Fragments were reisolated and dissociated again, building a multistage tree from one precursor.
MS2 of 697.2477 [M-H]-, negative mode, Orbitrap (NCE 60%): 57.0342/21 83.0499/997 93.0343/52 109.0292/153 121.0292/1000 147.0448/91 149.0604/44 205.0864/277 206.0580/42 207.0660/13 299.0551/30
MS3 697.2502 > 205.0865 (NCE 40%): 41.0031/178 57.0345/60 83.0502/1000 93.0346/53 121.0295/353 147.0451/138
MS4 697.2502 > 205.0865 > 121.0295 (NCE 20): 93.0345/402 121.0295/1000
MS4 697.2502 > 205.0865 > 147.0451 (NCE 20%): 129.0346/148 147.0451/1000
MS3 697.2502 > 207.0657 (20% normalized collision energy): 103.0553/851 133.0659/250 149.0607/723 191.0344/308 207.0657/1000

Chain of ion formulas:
C36H41O14- -(C24H28O11)-> C12H13O3- -(C5H8O)-> C7H5O2-
C36H41O14- -(C24H28O11)-> C12H13O3- -(C3H6O)-> C9H7O2-
C36H41O14- -(C25H30O10)-> C11H11O4-
FORMULA: C36H42O14
SMILES: COc1ccc(C=CC(=O)OCC2OC(OC(CCc3ccc(O)c(O)c3)CC(=O)CCc3ccc(O)c(O)c3)C(O)C(O)C2O)cc1OC
